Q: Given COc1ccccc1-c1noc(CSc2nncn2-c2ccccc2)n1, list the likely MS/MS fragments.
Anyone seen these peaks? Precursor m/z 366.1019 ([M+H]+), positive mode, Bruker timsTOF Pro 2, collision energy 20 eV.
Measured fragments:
+++ (>30%): 218.039. ++ (5-30%): 190.044 [C9H8N3S+] 220.036 366.102 [C18H16N5O2S+].
